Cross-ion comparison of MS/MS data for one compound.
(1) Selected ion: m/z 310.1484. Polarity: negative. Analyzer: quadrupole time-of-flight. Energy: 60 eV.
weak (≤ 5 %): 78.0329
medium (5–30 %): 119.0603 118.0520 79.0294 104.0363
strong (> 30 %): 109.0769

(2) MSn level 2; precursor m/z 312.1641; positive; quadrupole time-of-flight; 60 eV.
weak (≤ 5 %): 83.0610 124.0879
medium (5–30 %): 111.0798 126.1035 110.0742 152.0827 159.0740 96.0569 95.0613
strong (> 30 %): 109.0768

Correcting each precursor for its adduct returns 311.1557 from 310.1484 as [M-H]-, 311.1568 from 312.1641 as [M+H]+.
Question: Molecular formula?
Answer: C14H19F2N5O
Question: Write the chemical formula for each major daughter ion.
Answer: from the [M+H]+ precursor, 159.0740 C7H9F2N2+; 152.0827 C7H10N3O+; 126.1035 C6H12N3+
Question: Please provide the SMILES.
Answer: Cc1nn(C)c(NC(=O)Cc2c(C)nn(C(F)F)c2C)c1C
Question: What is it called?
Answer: 2-[1-(difluoromethyl)-3,5-dimethyl-1H-pyrazol-4-yl]-N-(1,3,4-trimethyl-1H-pyrazol-5-yl)acetamide
